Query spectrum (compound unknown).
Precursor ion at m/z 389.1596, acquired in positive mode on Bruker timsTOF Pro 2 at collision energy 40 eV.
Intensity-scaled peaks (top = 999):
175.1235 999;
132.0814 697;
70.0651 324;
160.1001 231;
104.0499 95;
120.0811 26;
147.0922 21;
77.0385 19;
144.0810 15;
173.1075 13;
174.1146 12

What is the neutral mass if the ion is [M+H]+? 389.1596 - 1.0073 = 388.1523 Da.
Taking C20H19F3N4O from the 118 candidates at 10 ppm (+3.2 ppm error, RDBE 12).
Fragment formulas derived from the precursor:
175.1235 C11H15N2+, loss of C9H5F3N2O
104.0499 C7H6N+, loss of C13H14F3N3O
70.0651 C4H8N+, loss of C16H12F3N3O
Each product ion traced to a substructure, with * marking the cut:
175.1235 *CN1CCN(c2ccccc2)CC1
Verdict: FC(F)(F)c1cccc(-c2noc(CN3CCN(c4ccccc4)CC3)n2)c1 (formula C20H19F3N4O).
